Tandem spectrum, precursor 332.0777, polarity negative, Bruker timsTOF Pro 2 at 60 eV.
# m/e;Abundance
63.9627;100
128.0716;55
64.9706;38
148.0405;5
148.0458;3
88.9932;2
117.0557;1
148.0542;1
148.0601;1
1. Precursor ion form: [M-H]-
2. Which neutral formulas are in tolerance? C14H17F2NO4S (+1.0 ppm), C12H23Cl2FNO2P (+6.7 ppm), C14H18ClF2N3S (-8.5 ppm); 73 CHNOPSFCl formulas within 10 ppm
3. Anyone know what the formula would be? C14H17F2NO4S
4. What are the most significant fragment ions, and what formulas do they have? 128.0716 C6H10NO2-; 64.9706 HO2S-; 63.9627 O2S-
5. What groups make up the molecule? carboxylic acid; sulfonamide; benzene ring; piperidine; aryl fluoride
6. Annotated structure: O=C(O)C1CCCN(S(=O)(=O)CCc2c(F)cccc2F)C1
7. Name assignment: 1-[2-(2,6-difluorophenyl)ethanesulfonyl]piperidine-3-carboxylic acid
